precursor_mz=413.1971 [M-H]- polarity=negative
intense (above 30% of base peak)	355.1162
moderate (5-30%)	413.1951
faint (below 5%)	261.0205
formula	C24H30O6
precursor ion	C24H29O6-
np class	Polyketides; Phloroglucinols
name	Myrtucommulone B
smiles	CC(C)C(=O)c1c(O)cc(O)c2c1OC1=C(C(=O)C(C)(C)C(=O)C1(C)C)C2C(C)C
instrument	Orbitrap ID-X
collision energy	45% (normalized)
